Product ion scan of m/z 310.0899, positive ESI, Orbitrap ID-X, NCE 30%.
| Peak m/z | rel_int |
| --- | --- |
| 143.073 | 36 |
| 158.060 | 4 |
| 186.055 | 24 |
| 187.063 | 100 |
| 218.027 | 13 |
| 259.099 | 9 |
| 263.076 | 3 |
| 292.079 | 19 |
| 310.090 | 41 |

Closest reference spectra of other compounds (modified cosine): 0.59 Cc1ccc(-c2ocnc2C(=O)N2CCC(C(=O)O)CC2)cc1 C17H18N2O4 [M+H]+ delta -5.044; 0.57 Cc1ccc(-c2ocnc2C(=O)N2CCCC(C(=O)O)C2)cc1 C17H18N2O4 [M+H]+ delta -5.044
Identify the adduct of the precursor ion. [M+H]+
Which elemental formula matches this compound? C18H15NO2S
Write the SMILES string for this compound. n1c(CSc2ccc(C)cc2)c(C(=O)O)cc2ccccc12
